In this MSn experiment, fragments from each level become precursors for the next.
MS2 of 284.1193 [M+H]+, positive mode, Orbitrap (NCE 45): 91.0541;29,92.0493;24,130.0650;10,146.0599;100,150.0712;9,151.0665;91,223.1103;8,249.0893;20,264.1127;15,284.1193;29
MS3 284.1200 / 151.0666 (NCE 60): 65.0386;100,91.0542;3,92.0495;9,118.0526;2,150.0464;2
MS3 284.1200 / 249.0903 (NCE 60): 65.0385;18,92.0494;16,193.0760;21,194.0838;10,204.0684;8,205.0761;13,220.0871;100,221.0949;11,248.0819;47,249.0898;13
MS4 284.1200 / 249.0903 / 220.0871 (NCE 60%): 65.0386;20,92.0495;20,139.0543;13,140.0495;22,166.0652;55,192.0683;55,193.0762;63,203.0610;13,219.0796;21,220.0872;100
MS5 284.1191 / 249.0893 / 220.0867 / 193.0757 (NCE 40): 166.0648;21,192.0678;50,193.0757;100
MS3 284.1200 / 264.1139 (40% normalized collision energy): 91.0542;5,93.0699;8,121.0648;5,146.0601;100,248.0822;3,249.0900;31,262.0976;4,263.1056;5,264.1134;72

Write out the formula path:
C16H15FN3O+, minus C8H7NO gives C8H8FN2+
C16H15FN3O+, minus CH4F gives C15H11N3O+, minus CHO gives C14H10N3+, minus CHN gives C13H9N2+
C16H15FN3O+, minus FH gives C16H14N3O+
FORMULA: C16H14FN3O
SMILES: Cc1ccccc1-n1c(CF)nc2ccc(N)cc2c1=O
NAME: afloqualone
